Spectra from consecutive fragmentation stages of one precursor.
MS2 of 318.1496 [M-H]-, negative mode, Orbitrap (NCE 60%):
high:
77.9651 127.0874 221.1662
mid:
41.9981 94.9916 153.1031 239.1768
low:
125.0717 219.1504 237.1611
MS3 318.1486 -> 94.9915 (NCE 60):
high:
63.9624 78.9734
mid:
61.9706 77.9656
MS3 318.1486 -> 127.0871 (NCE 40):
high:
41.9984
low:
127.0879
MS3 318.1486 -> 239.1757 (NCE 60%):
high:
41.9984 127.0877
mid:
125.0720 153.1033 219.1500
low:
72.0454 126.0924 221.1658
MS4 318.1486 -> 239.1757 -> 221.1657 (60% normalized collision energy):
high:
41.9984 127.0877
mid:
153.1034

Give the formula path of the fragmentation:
C13H24N3O4S- -(C13H21NO2)-> H3N2O2S-
C13H24N3O4S- -(C7H13NO3S)-> C6H11N2O-
C13H24N3O4S- -(HNO2S)-> C13H23N2O2- -(H2O)-> C13H21N2O-
formula	C13H25N3O4S
smiles	NS(=O)(=O)N1CCC(C(=O)NC2CCC(CO)CC2)CC1
